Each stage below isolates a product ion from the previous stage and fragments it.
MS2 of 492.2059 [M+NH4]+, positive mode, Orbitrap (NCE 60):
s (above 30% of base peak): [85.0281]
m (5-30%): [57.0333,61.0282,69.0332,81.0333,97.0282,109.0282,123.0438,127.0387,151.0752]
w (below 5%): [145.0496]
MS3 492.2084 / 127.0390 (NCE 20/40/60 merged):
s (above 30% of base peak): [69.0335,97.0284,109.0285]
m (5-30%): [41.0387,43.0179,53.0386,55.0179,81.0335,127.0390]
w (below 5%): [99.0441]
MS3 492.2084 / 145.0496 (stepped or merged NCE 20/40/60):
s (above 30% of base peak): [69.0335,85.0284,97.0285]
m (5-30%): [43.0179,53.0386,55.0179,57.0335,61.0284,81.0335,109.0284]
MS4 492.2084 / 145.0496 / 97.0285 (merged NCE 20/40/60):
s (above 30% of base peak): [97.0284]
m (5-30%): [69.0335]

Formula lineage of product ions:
C21H34NO12+, minus C15H27NO9 gives C6H7O3+
C21H34NO12+, minus C15H25NO8 gives C6H9O4+, minus CH4O2 gives C5H5O2+
FORMULA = C21H30O12
SMILES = C=CCc1ccc(OC2OC(CO)C(O)C(O)C2O)c(OC2OC(CO)C(O)C(O)C2O)c1
NAME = 3,4-Dihydroxyallylbenzene 3,4-di-O-glucoside
